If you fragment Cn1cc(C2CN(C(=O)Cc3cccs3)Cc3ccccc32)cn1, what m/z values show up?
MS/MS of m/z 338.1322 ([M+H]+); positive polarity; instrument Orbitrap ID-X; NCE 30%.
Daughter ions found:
83.060 23 C4H7N2+
97.010 7 C5H5S+
130.065 4 C9H8N+
132.080 100 C9H10N+
197.107 26 C13H13N2+
214.134 9 C13H16N3+
256.079 10 C15H14NOS+
338.132 6 C19H20N3OS+
